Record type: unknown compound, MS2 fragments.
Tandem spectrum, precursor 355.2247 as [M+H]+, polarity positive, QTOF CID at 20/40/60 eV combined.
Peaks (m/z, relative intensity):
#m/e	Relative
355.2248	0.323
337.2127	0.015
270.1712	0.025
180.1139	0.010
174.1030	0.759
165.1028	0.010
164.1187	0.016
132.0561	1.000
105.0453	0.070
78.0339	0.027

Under [M+H]+, neutral M equals 355.2247 - 1.0073 = 354.2174 Da.
35 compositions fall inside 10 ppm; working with C19H26N6O (+1.7 ppm; RDBE 10).
My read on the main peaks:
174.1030 C10H12N3+, loss of C9H15N3O
132.0561 C7H6N3+, loss of C12H21N3O
105.0453 C6H5N2+, loss of C13H22N4O
Portions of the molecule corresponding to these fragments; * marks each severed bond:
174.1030 *Cc1cnc2c(cnn2C(C)C)c1
132.0561 *Cc1cnc2c(cnn2*)c1
105.0453 *C(*)c1nccn1CC
Everything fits CCn1ccnc1C1OCCC1NCc1cnc2c(cnn2C(C)C)c1, a C19H26N6O molecule.
Remember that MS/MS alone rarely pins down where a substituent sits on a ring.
